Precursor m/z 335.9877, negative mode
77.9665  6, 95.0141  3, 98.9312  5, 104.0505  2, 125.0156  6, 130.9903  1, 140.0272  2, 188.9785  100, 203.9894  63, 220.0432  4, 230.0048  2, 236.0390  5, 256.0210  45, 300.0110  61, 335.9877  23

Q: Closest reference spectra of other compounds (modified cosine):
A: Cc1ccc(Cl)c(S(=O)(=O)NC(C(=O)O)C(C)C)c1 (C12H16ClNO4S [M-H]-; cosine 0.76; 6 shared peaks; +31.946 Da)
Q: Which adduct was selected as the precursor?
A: [M-H]-
Q: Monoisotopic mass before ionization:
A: 336.9942
Q: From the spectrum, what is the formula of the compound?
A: C12H13Cl2NO4S
Q: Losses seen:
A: ClH (hydrogen chloride) to 300.0110
Q: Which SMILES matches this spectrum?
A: C=C(Cl)CC(NS(=O)(=O)c1ccc(C)cc1Cl)C(=O)O
Q: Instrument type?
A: Bruker timsTOF Pro 2
Q: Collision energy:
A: stepped 20/40/60 eV
Q: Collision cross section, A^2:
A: 169.3
